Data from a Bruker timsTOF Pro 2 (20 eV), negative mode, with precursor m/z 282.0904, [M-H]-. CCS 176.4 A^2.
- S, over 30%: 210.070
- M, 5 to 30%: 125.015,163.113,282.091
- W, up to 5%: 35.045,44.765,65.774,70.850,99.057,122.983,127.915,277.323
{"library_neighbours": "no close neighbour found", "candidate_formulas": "C14H18ClNO3 (+0.5 ppm), C10H19FNO5P (-2.9 ppm), C12H14FN3O4 (+3.0 ppm), C10H16F3N3OS (+3.7 ppm), C13H15F2N3S (+7.8 ppm); 28 CHNOPSFCl formulas within 10 ppm", "formula": "C14H18ClNO3", "fragments": "210.070 C11H13ClNO-; 125.015 C7H6Cl-", "rdbe": "6", "smiles": "C(CN(C(=O)c1cccc(C)c1Cl)C(C)C)C(=O)O"}
